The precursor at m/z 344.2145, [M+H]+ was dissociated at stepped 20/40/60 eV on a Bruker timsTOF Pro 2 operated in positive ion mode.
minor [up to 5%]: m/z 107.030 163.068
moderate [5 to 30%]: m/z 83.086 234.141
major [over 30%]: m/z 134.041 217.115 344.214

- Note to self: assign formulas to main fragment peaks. 234.141 C13H17FN3+, 217.115 C13H14FN2+, 163.068 C9H8FN2+, 134.041 C8H5FN+, 83.086 C6H11+
- Top-ranked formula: C20H26FN3O
- In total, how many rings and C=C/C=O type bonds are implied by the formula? 9
- Groups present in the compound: amide; tertiary amine; nitrile; benzene ring; piperidine; aryl fluoride
- Assigned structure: c1cc(F)cc(C#N)c1CN1CCC(NC(=O)CC2CCCC2)CC1
